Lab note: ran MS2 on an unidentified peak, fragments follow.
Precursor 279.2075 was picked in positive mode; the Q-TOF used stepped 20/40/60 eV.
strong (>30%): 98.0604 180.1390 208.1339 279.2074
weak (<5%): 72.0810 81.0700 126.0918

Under [M+H]+, neutral M equals 279.2075 - 1.0073 = 278.2002 Da.
Of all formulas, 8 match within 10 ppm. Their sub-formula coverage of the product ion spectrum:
C9H26N8S +0.4 ppm, 2%
C16H26N2O2 +2.9 ppm, 100%
C11H27ClN6 +5.9 ppm, 1%
C9H23FN8O +8.4 ppm, 50%
Best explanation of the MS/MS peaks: C16H26N2O2 (+2.9 ppm, RDBE 5).
Annotated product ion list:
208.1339 C12H18NO2+, loss of pyrrolidine (C4H9N)
180.1390 C11H18NO+, loss of C5H9NO
126.0918 C7H12NO+, loss of C9H15NO
98.0604 C5H8NO+, loss of C11H19NO
Assigned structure O=C(C1CCC(C(=O)N2CCCC2)CC1)N1CCCC1; molecular formula C16H26N2O2.
Other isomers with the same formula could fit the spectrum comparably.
